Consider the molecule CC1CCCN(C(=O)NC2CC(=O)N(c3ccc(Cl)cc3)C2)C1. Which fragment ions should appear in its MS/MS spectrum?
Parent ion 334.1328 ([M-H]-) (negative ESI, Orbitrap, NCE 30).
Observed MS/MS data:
dominant, > 30 % | 192.021
intermediate, 5–30 % | 41.998 [CNO-]; 141.103 [C7H13N2O-]; 193.016
